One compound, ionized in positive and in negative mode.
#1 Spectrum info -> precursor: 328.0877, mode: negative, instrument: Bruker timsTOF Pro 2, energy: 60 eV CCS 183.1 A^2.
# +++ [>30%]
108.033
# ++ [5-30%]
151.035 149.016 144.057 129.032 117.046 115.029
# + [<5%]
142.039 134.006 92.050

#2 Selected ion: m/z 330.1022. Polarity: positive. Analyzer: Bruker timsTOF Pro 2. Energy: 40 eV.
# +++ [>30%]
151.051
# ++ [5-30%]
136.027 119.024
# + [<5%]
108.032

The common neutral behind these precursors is 329.0950 from 328.0877 as [M-H]-; 329.0949 from 330.1022 as [M+H]+.
What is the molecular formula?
C15H15N5O2S
Assigned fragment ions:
from the [M-H]- precursor, 151.035 C7H7N2S-, 134.006 C7H4NS-, 92.050 C6H6N-
SMILES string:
C1CNCc2sc(NC(=O)Nc3ccc(OC)nc3)c(C#N)c21
Which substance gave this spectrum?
3-{3-cyano-4H,5H,6H,7H-thieno[2,3-c]pyridin-2-yl}-1-(6-methoxypyridin-3-yl)urea
